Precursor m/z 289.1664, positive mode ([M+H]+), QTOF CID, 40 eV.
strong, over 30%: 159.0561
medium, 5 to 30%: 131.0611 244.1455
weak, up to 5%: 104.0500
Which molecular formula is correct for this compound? C15H20N4O2
Peak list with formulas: 244.1455 C14H18N3O+, 159.0561 C9H7N2O+, 131.0611 C8H7N2+
Substructure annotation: amide, pyridine, imidazole
Annotated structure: Cc1c(C(=O)NC(C(N)=O)C(C)(C)C)ccc2cncn12
